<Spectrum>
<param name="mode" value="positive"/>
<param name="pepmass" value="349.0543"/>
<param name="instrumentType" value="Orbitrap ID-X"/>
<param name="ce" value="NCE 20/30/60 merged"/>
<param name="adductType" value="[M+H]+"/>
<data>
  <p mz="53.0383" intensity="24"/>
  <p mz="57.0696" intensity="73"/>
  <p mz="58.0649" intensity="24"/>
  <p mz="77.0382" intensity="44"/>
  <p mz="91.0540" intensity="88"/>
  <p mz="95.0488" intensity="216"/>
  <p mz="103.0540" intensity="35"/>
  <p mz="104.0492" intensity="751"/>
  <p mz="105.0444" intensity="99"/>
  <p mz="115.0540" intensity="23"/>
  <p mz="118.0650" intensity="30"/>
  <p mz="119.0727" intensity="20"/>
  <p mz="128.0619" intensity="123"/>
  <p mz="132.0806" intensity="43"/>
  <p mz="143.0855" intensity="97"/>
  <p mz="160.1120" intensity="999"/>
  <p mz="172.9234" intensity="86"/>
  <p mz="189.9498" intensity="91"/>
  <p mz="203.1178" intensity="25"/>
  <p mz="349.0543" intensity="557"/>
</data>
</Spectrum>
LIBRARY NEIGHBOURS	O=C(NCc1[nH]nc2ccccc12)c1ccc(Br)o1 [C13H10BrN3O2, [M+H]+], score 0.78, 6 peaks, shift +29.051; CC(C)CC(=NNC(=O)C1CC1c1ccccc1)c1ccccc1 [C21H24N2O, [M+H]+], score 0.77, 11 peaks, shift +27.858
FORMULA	C16H17BrN2O2
RDBE	9
SMILES	CCCCC(=NNC(=O)c1ccc(Br)o1)c1ccccc1
